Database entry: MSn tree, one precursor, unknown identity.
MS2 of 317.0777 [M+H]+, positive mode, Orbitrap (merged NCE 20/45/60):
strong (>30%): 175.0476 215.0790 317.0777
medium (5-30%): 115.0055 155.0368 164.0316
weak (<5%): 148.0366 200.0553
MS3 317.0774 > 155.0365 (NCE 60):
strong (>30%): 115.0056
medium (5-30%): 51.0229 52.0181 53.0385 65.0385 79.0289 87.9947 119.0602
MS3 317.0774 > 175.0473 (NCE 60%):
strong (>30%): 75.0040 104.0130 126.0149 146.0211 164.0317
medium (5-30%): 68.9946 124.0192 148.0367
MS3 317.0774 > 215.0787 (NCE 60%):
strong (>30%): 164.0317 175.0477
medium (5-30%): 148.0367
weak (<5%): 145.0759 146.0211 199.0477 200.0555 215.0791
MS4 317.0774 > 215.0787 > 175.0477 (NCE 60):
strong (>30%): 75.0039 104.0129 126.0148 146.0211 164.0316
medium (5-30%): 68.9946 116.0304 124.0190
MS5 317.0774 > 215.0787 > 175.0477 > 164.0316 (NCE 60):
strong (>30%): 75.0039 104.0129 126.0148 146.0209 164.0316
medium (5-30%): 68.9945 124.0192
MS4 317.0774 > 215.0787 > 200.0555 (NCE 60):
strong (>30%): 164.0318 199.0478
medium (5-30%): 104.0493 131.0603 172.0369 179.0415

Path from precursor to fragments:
C13H13ClF3N4+ -(C6H5F3N2)-> C7H8ClN2+
C13H13ClF3N4+ -(C6H7ClN2)-> C7H6F3N2+
C13H13ClF3N4+ -(C3H3ClN2)-> C10H10F3N2+ -(C3H4)-> C7H6F3N2+
C13H13ClF3N4+ -(C3H3ClN2)-> C10H10F3N2+ -(CH3)-> C9H7F3N2+
1. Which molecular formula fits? C13H12ClF3N4
2. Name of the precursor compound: 2-{3-[(4-chloro-1H-pyrazol-1-yl)methyl]azetidin-1-yl}-5-(trifluoromethyl)pyridine
3. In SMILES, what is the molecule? FC(F)(F)c1ccc(N2CC(Cn3cc(Cl)cn3)C2)nc1
